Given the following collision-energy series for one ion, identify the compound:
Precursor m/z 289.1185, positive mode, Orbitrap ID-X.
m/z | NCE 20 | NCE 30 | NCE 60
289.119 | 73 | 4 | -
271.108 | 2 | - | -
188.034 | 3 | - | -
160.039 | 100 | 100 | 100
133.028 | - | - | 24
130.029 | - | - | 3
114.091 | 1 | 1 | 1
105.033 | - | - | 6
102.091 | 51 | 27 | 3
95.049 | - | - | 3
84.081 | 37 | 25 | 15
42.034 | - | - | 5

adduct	[M+H]+
fragments	160.039 C9H6NO2+; 133.028 C8H5O2+; 102.091 C5H12NO+; 84.081 C5H10N+
formula	C15H16N2O4
smiles	CCC1(O)CN(C(=O)CN2C(=O)c3ccccc3C2=O)C1
